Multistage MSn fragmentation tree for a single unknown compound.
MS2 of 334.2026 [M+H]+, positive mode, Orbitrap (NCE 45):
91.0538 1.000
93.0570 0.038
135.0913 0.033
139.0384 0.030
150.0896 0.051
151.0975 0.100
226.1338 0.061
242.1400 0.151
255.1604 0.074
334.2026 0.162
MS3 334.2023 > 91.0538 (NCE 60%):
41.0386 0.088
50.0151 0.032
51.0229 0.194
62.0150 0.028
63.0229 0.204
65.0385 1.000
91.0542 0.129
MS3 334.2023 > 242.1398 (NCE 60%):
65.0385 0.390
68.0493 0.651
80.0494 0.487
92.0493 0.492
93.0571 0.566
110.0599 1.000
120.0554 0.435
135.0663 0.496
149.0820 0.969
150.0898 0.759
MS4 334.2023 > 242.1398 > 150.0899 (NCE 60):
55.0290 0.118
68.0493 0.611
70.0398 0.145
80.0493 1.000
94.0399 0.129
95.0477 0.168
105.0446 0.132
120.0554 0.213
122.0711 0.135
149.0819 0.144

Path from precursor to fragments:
C20H24N5+ -(C13H17N5)-> C7H7+
C20H24N5+ -(C7H8)-> C13H16N5+ -(C6H6N)-> C7H10N4+
Deduce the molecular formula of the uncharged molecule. C20H23N5
Annotation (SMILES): c1ccc(Cn2cnnc2C2CCCN(Cc3ccccn3)C2)cc1
